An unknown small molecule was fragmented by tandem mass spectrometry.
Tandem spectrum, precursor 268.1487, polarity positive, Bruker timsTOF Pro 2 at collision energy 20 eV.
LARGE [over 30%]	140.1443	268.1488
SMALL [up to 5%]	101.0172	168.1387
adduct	[M+H]+
neutral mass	267.1405
precursor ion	C13H22N3OS+
fragments	168.1387 C10H18NO+; 140.1443 C9H18N+
formula	C13H21N3OS
smiles	C1CN(CC(=O)Nc2nccs2)CC(C)(CC)C1
